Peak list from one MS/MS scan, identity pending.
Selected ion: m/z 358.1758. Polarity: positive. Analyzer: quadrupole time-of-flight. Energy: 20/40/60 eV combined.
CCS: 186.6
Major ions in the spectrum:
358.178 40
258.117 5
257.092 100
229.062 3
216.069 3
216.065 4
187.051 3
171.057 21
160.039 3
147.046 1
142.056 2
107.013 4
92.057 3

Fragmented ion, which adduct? [M+H]+. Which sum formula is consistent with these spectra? C19H23N3O4. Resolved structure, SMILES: CC1CN(C(=O)c2cn(C)nc2-c2ccc3c(c2)OCCCO3)CCO1. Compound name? 4-[3-(3,4-dihydro-2H-1,5-benzodioxepin-7-yl)-1-methyl-1H-pyrazole-4-carbonyl]-2-methylmorpholine.
